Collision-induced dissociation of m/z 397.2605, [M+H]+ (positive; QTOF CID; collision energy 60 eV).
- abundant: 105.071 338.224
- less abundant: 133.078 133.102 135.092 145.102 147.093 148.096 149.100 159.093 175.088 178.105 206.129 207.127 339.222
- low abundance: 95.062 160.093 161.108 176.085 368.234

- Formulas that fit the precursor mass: C20H33FN4O3 (-1.1 ppm), C23H32N4O2 (+1.8 ppm), C21H37N2O3P (-2.4 ppm), C16H37N4O5P (+7.7 ppm), C13H36N10S2 (-8.5 ppm); 43 CHNOPSFCl formulas within 10 ppm
- Molecular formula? C23H32N4O2
- Write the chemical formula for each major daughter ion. 339.222 C20H27N4O+, 338.224 C21H28N3O+, 206.129 C11H16N3O+, 147.093 C9H11N2+, 145.102 C11H13+, 135.092 C8H11N2+, 133.102 C10H13+, 105.071 C8H9+
- Rings/DBs: 10
- Identify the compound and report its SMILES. C(C)(Cc1ccccc1C)N(C)C(=O)Cn1cnc2c1CCNC21CCOCC1
